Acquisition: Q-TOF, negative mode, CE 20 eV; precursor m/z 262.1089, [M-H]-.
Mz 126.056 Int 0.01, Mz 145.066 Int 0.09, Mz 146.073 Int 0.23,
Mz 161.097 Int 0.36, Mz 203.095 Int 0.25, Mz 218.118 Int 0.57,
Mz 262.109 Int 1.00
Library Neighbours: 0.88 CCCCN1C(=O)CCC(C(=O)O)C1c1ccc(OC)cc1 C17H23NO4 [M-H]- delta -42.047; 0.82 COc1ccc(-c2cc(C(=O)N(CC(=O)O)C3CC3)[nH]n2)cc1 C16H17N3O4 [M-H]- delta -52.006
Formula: C14H17NO4
Groups: carboxylic acid; lactam; methoxy; benzene ring
Smiles: COc1ccc(C2C(C(=O)O)CCC(=O)N2C)cc1
